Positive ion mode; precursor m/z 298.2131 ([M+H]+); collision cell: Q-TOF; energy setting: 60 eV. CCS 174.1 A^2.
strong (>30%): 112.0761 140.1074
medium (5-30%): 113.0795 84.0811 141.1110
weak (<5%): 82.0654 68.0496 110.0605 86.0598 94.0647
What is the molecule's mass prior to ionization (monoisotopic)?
297.2052
Elemental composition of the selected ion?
C15H28N3O3+
What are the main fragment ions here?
140.1074 C8H14NO+; 112.0761 C6H10NO+; 84.0811 C5H10N+
Identify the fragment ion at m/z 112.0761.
C6H10NO+
The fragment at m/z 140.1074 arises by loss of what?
C7H14N2O2
Assigned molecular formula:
C15H27N3O3
What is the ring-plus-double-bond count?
4
Detected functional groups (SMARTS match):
amide, tertiary amine, morpholine
What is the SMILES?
CC(C)NC(=O)CCNC(=O)C1(N2CCOCC2)CCC1
